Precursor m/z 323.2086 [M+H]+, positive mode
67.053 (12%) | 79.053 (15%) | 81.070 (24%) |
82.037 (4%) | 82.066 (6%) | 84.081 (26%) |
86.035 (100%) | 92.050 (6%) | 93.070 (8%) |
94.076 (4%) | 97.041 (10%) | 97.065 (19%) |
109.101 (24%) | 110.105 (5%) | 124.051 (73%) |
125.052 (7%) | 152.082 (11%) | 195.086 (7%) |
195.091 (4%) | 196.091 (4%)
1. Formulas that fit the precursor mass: C16H26N4O3 (+2.6 ppm), C9H23FN10O2 (+7.4 ppm), C21H26N2O (-9.9 ppm); 17 CHNOPSFCl formulas within 10 ppm
2. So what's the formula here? C16H26N4O3
3. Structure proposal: CC1(C)CC(C(=O)N2CCC(n3cn[nH]c3=O)CC2)C(C)(C)O1
4. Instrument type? Bruker timsTOF Pro 2
5. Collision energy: 60 eV
6. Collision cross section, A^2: 175.1
